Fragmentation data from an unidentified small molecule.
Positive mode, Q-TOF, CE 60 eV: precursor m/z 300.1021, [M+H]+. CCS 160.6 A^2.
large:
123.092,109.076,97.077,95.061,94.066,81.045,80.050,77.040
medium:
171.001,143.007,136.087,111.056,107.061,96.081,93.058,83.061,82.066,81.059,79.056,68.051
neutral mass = 299.0940
precursor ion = C12H18N3O4S+
formula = C12H17N3O4S
groups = carboxylic acid; sulfonamide; pyrrolidine; pyrazole
smiles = Cc1cnn(C)c1S(=O)(=O)N1CC2(C)CC1(C(=O)O)C2
